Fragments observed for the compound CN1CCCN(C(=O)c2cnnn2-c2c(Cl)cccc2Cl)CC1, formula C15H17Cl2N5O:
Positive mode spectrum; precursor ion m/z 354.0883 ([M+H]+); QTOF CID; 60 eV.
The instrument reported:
# tall
113.0714	156.9610
# medium
85.0767	112.0999	144.9612	151.0187	183.9720	185.9877
CCS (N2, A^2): 174.3
